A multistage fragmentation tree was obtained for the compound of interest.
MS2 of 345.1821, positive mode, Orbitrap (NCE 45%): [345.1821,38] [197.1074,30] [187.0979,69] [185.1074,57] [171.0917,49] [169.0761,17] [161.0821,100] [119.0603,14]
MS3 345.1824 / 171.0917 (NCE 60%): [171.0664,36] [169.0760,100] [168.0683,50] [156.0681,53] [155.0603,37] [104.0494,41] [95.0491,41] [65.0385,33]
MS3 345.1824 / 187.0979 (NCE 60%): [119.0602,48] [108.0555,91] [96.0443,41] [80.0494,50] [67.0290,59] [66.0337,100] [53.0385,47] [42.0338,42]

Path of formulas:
C20H21N6+, minus C9H10N4 gives C11H11N2+
C20H21N6+, minus C10H10N2 gives C10H11N4+
So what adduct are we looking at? [M+H]+. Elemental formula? C20H20N6. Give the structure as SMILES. Cc1cc(N2CC(n3c(C4CC4)nc4ccccc43)C2)n2nccc2n1.
